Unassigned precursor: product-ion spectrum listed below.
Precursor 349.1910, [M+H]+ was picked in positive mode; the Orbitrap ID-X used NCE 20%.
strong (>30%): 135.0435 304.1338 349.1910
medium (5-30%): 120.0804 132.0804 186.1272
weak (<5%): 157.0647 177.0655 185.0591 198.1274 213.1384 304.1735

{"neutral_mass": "348.1838", "precursor_ion": "C22H25N2O2+", "fragments": "304.1338 C20H18NO2+, 186.1272 C13H16N+, 135.0435 C8H7O2+, 132.0804 C9H10N+, 120.0804 C8H10N+", "diagnostic_ions": "135.0435 = methylenedioxybenzyl or methoxybenzoyl", "formula": "C22H24N2O2", "rdbe": "12", "groups": "amide; methoxy; benzene ring; indole", "smiles": "CCCn1cc2c3c(cccc31)CN(C(=O)c1ccc(OC)cc1)CC2"}
